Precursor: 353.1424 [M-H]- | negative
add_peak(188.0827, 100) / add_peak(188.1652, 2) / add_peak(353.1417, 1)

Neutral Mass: 354.1492
Candidate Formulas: C12H19FN10S (-0.6 ppm), C13H27ClN4O3S (+1.2 ppm), C19H19FN4O2 (+1.3 ppm), C16H25F3O3S (+5.7 ppm); 66 CHNOPSFCl formulas within 10 ppm
Formula: C19H19FN4O2
Precursor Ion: C19H18FN4O2-
Fragments: 188.0827 C10H10N3O-
Groups: urea, benzene ring, pyrimidine, aryl fluoride
Smiles: CN(Cc1nc2ccccc2c(=O)[nH]1)C(=O)NCCc1ccccc1F
Instrument: Bruker timsTOF Pro 2
Collision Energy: 20 eV
Ccs: 181.6
